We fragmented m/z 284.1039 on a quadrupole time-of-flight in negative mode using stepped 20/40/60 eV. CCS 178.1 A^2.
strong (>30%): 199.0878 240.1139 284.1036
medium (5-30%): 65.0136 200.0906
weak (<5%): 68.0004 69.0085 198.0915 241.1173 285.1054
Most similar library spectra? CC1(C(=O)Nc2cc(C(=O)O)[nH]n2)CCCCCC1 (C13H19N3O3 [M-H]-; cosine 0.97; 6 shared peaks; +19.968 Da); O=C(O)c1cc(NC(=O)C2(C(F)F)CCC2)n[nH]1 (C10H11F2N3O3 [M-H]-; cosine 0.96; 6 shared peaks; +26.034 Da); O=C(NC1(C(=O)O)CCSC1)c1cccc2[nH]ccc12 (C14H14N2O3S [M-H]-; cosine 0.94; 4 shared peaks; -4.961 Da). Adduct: [M-H]-. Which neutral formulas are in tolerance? C15H15N3O3 (-0.6 ppm), C7H17ClFN7O2 (-1.6 ppm), C12H22ClF2NS (-6.2 ppm), C11H11N9O (+8.8 ppm), C12H25Cl2NS (+9.5 ppm); 28 CHNOPSFCl formulas within 10 ppm. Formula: C15H15N3O3. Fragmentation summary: 240.1139 C14H14N3O-, 65.0136 C3HN2-. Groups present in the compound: carboxylic acid; amide; benzene ring; pyrazole. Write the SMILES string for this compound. CC1(C(=O)Nc2cc(C(=O)O)[nH]n2)CCc2ccccc21.
